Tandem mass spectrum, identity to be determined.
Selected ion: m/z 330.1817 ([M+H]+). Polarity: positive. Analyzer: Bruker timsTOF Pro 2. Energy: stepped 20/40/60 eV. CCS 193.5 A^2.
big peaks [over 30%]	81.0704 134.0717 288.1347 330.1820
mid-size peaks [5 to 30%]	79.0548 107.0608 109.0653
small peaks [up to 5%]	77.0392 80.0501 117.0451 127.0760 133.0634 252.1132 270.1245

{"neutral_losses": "C3H6 (propene) to 288.1347", "formula": "C18H23N3O3", "smiles": "CC(C)n1cc2cc(NC(=O)C3CCC(C(=O)O)CC3)ccc2n1"}
